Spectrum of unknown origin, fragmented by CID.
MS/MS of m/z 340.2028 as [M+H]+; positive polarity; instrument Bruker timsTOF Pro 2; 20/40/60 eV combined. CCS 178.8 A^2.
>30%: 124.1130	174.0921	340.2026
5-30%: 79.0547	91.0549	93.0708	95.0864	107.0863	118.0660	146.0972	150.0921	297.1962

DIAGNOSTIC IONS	91.0549 = benzyl/tropylium
FORMULA	C20H25N3O2
RDBE	10
SMILES	C1CCN(c2cccc(CNC(=O)N3CC4CC=CCC4C3)c2)C1=O
NAME	N-{[3-(2-oxopyrrolidin-1-yl)phenyl]methyl}-2,3,3a,4,7,7a-hexahydro-1H-isoindole-2-carboxamide
